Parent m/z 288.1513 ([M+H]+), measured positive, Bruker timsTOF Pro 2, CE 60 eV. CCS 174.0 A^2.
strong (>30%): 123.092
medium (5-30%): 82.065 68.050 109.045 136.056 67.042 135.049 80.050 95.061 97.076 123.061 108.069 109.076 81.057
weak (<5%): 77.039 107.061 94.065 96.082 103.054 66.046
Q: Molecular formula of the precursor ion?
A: C16H19FN3O+
Q: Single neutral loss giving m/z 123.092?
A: C9H8FNO
Q: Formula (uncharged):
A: C16H18FN3O
Q: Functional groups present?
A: amide; benzene ring; pyrazole; aryl fluoride
Q: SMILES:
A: Fc1cccc2c1CN(C(=O)C(C)c1c(C)n[nH]c1C)C2
